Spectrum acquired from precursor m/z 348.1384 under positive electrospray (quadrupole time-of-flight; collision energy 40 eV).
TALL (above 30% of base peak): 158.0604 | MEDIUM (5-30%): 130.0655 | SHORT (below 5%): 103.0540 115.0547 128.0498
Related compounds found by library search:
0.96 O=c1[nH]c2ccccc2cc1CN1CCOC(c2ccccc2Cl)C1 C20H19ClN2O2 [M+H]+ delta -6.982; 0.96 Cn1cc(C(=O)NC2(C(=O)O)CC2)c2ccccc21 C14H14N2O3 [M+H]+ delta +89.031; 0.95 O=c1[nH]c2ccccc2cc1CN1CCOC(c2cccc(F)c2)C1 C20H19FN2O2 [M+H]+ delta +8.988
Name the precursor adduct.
[M+H]+
Calculate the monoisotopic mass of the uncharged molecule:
347.1304
Which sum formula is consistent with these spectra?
C17H21N3O3S
Ion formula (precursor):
C17H22N3O3S+
Connectivity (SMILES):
O=c1[nH]c2ccccc2cc1CN1CCC(S(=O)(=O)NC2CC2)C1
